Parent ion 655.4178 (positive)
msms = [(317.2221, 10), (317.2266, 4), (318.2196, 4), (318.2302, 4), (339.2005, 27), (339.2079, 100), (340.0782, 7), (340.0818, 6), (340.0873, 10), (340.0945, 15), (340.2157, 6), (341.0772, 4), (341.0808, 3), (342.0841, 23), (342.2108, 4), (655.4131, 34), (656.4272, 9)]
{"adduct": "[2M+Na]+", "neutral_mass": "316.2151", "formula": "C19H28N2O2", "instrument": "Bruker timsTOF Pro 2", "collision_energy": "20 eV", "ccs": "271.8"}
